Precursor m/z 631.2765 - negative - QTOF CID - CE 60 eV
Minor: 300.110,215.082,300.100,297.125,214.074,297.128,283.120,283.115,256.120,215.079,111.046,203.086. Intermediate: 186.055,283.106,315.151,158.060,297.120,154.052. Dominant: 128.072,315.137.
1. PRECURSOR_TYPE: [2M-H]-
2. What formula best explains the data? C17H20N2O4
3. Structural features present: carboxylic acid, amide, methoxy, benzene ring, indole
4. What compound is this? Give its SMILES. COc1ccc2[nH]cc(CC(=O)NC3CC(CC(=O)O)C3)c2c1
